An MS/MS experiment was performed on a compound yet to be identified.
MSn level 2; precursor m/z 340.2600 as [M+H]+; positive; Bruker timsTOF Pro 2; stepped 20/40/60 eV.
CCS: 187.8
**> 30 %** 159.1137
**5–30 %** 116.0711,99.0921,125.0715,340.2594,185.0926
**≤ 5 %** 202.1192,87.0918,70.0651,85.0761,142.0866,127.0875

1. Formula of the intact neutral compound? C18H33N3O3
2. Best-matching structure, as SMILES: C1CN(C(=O)COC)CCN1C(=O)NC1CCC(CC)(CC)CC1
